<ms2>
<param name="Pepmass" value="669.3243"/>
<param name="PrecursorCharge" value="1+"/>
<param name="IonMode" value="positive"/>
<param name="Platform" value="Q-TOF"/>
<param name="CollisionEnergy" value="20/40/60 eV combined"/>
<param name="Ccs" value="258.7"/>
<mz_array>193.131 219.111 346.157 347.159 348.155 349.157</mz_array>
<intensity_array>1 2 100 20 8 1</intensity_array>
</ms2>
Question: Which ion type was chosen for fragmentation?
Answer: [2M+Na]+
Question: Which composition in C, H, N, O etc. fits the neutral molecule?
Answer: C16H25N3O2S
Question: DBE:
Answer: 6
Question: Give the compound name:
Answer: N-cyclohexyl-3-({[(5-methylthiophen-2-yl)methyl]carbamoyl}amino)propanamide
Question: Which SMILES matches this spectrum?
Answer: Cc1ccc(CNC(=O)NCCC(=O)NC2CCCCC2)s1
